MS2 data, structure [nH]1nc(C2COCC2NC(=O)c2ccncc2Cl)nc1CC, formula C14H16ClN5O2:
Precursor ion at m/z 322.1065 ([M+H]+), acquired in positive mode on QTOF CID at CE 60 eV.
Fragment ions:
strong (>30%): 111.995 84.985 139.990 138.103 136.087
medium (5-30%): 123.080 148.087 76.019 110.072 81.046 118.053 117.045 133.064 135.080 111.079 121.064
Ion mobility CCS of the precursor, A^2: 171.6
